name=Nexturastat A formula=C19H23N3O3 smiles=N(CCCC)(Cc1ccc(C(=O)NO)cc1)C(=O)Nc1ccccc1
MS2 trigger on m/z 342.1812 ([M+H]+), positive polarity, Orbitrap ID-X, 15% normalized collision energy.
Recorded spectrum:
m/z	RA %	annotation
342.1812	100	C19H24N3O3+
309.1600	7	C19H21N2O2+
243.1131	3
223.1443	7	C12H19N2O2+
150.0549	37	C8H8NO2+
132.0444	43	C8H6NO+
86.0963	5	C5H12N+
72.0806	4	C4H10N+
